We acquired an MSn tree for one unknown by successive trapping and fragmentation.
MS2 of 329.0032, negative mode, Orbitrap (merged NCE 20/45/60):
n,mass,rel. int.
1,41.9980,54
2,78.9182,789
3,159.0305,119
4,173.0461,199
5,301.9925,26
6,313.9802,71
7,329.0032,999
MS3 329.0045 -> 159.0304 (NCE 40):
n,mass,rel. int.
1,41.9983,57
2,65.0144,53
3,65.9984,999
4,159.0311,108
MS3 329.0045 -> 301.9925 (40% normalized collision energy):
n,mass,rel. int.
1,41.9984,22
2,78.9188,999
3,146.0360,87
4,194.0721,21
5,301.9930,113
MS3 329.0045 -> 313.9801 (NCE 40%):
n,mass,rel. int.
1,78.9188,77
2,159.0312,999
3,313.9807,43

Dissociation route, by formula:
C14H10BrN4O- -(C7H7Br)-> C7H3N4O-
C14H10BrN4O- -(CHN)-> C13H9BrN3O-
C14H10BrN4O- -(CH3)-> C13H7BrN4O-
Q: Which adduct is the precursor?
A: [M-H]-
Q: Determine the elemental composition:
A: C14H11BrN4O
Q: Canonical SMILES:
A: Cc1cc2ncc(NC(=O)c3cccc(Br)c3)cn2n1
